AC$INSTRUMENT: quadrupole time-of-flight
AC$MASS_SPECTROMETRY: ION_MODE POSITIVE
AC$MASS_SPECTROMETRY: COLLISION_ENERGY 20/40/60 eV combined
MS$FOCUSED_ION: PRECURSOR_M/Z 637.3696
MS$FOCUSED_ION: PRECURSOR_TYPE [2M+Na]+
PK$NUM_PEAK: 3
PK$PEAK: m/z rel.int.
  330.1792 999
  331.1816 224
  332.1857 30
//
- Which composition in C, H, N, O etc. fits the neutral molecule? C16H25N3O3
- Label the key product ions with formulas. 330.1792 C16H25N3NaO3+
- What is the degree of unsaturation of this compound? 6
